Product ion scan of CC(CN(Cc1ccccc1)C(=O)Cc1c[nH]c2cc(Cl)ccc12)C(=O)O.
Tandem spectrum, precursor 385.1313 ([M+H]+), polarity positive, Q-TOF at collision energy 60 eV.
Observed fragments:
strong (>30%): 218.0968 164.0266 [C9H7ClN+] 91.0547 [C7H7+]
medium (5-30%): 254.0749 217.0895 204.0809 129.0572 [C9H7N+] 128.0498 [C9H6N+]
weak (<5%): 192.0939 176.0263 [C10H7ClN+] 102.0464 [C8H6+] 101.0391 [C8H5+]
CCS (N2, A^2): 191.1
